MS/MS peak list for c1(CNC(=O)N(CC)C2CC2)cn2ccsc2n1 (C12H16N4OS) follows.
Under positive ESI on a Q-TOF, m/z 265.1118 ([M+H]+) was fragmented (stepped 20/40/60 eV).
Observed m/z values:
- high, > 30 %: 137.018 [C6H5N2S+], 180.024 [C7H6N3OS+]
- mid, 5–30 %: 111.002
- low, ≤ 5 %: 86.097 [C5H12N+], 112.076 [C6H10NO+], 265.113 [C12H17N4OS+]
CCS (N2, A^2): 159.5
